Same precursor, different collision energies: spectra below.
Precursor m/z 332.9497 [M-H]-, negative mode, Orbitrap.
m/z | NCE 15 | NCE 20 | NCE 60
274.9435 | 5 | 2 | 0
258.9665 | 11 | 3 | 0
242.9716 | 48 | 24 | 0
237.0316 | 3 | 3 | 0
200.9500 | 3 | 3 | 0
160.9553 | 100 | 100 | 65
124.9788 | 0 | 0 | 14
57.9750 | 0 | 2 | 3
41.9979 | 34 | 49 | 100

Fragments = 242.9716 C9H5Cl2N2O2-
Formula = C11H8Cl2N2O4S
Smiles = O=C(O)CSc1nnc(COc2ccc(Cl)cc2Cl)o1
